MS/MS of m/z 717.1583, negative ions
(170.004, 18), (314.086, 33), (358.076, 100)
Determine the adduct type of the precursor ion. [2M-H]-. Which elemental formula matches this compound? C18H17NO5S. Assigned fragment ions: 358.076 C18H16NO5S-; 314.086 C17H16NO3S-; 170.004 C7H6O3S-. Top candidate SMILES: c12ccccc1N(S(=O)(=O)c1ccc(C(=O)O)cc1OC)CC21CC1. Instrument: Bruker timsTOF Pro 2. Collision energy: 20/40/60 eV combined. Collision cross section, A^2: 246.5.
